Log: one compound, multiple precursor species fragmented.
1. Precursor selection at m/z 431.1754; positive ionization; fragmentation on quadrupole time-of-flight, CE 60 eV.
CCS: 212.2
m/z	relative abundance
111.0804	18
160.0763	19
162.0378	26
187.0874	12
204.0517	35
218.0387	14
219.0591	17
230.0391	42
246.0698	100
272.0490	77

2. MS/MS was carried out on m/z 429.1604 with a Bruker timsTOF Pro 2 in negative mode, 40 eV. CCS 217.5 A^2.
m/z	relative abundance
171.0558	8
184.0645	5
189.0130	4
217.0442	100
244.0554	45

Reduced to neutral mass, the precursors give 430.1681 from 431.1754 as [M+H]+; 430.1677 from 429.1604 as [M-H]-.
Formula	C21H26N4O4S
Fragments	from the [M-H]- precursor, 244.0554 C12H10N3OS-, 217.0442 C11H9N2OS-
Smiles	COC1(C(C)NC(=O)Nc2nc(-c3ccc4c(c3)CCC(=O)N4)cs2)CCOCC1
